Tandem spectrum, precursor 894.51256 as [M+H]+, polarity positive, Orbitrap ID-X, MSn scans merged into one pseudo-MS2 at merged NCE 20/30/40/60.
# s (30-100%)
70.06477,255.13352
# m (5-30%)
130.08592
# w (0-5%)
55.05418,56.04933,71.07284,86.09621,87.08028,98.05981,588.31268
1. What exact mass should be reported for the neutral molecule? 893.5051
2. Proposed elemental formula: C50H67N7O8
3. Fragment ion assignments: 255.13352 C12H19N2O4+, 130.08592 C6H12NO2+, 70.06477 C4H8N+, 55.05418 C4H7+
4. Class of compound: Organic acids and derivatives > Carboxylic acids and derivatives > Amino acids, peptides, and analogues
5. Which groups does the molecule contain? amide; methoxy; aniline nitrogen; carbamate; benzene ring; pyrrolidine
6. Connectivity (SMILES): COC(=O)NC(C(=O)N1CCCC1C(=O)Nc1ccc(C2CCC(c3ccc(NC(=O)C4CCCN4C(=O)C(NC(=O)OC)C(C)C)cc3)N2c2ccc(C(C)(C)C)cc2)cc1)C(C)C
7. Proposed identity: Ombitasvir
